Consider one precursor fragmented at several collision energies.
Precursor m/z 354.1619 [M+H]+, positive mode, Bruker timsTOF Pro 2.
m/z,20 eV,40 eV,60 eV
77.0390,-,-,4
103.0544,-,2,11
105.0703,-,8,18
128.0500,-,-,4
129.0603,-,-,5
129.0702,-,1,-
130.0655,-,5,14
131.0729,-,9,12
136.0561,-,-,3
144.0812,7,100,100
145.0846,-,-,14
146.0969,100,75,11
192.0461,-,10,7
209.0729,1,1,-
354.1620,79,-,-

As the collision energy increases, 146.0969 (C10H12N+) gives way to 144.0812 (C10H10N+) as the dominant ion.
Question: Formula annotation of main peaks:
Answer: 192.0461 C10H7FNO2+, 146.0969 C10H12N+, 144.0812 C10H10N+, 131.0729 C9H9N+, 130.0655 C9H8N+, 105.0703 C8H9+, 103.0544 C8H7+
Question: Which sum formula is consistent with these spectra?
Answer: C20H20FN3O2
Question: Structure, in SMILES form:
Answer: CN1Cc2ccccc2C(NC(=O)c2cc3c(cc2F)NC(=O)CC3)C1
